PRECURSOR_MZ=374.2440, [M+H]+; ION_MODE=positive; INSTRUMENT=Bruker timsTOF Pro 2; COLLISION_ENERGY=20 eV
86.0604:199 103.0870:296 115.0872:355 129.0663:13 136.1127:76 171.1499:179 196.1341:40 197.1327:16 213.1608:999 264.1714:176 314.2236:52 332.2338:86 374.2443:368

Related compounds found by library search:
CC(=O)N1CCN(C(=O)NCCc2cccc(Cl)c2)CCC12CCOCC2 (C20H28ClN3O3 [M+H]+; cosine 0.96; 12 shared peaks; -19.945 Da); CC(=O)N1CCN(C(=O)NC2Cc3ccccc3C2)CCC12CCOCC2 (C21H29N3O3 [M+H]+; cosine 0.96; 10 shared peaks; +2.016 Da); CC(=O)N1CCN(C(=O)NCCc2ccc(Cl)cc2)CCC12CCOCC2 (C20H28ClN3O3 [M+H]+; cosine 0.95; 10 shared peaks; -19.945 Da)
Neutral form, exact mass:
373.2365
Formula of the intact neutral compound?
C21H31N3O3
Identify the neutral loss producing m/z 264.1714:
C7H10O
Inferred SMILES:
CC(=O)N1CCN(C(=O)NCCCc2ccccc2)CCC12CCOCC2
